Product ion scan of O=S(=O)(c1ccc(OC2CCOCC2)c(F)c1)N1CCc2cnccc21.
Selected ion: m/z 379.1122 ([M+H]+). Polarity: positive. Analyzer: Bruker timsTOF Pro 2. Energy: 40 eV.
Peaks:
intermediate [5 to 30%]	93.0579,379.1131 [C18H20FN2O4S+]
dominant [over 30%]	119.0610,120.0688,295.0554 [C13H12FN2O3S+]
Ion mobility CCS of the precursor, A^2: 194.7
